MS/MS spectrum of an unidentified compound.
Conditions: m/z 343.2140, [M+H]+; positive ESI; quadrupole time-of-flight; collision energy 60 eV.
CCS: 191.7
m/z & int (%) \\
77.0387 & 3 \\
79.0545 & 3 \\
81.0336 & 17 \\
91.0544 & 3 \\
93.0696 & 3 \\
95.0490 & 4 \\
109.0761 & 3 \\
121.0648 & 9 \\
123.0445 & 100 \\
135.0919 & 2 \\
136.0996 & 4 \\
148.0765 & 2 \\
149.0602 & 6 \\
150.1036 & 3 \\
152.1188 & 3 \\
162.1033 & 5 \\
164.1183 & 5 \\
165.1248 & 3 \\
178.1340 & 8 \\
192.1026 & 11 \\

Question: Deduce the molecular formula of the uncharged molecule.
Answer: C19H26N4O2
Question: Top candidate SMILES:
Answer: Cc1cc(N2CCN(C(=O)c3cc(C)oc3C)CC2)nc(C(C)C)n1
